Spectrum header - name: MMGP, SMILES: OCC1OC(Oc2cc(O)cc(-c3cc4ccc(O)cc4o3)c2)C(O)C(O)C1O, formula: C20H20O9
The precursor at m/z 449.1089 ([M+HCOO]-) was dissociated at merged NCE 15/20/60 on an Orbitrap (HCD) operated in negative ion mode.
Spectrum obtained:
403.1009|22 [C20H19O9-], 241.0496|100 [C14H9O4-], 199.0392|16, 197.0600|12 [C13H9O2-], 196.0521|5 [C13H8O2-]
